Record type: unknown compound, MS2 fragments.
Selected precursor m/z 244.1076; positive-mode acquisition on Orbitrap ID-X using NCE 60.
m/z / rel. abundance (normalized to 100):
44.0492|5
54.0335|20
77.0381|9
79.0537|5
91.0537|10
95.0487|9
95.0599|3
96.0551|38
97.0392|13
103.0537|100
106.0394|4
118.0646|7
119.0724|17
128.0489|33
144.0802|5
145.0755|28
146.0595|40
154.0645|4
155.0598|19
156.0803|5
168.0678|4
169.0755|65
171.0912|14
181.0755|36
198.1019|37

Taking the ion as [M+H]+, the neutral mass is 244.1076 - 1.0073 = 243.1003 Da.
Considering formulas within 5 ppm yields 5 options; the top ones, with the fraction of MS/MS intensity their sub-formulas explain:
C8H14ClN7 +1.7 ppm, 41%
C13H13N3O2 -1.9 ppm, 100%
C5H15ClFN7O -3.0 ppm, 31%
C8H13F4N3O +3.5 ppm, 5%
Peak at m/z 198.1019: consistent with C12H12N3+ from C13H13N3O2, impossible for C8H14ClN7.
C13H13N3O2 explains the most fragment signal, so it is taken as the formula (-1.9 ppm, 9 rings plus double bonds).
Peak-by-peak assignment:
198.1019 C12H12N3+, loss of formic acid (or H2O + CO) (CH2O2)
181.0755 C12H9N2+, loss of CH5NO2
146.0595 C9H8NO+, loss of C4H6N2O
128.0489 C9H6N+, loss of C4H8N2O2
119.0724 C8H9N+, loss of C5H5N2O2
103.0537 C8H7+, loss of C5H7N3O2
96.0551 C4H6N3+, loss of C9H8O2
91.0537 C7H7+, loss of C6H7N3O2; benzyl/tropylium
54.0335 C3H4N+, loss of C10H10N2O2
Pieces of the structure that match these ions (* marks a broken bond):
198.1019 *C(Cc1ccccc1)Nc1ncccn1
146.0595 *NC(Cc1ccccc1)C(*)=O
119.0724 *NC(*)Cc1ccccc1
103.0537 *C(*)Cc1ccccc1
Structure: O=C(O)C(Cc1ccccc1)Nc1ncccn1 (C13H13N3O2).
What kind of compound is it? Amino acids, peptides, and analogues
